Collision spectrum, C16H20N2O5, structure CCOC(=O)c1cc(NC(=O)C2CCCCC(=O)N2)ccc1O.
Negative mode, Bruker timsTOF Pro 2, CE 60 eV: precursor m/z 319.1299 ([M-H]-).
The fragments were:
- 5-30%: 80.050,83.050,108.046,110.062,158.061
- above 30% of base peak: 78.035,105.022,106.030
Ion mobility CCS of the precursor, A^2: 183.1
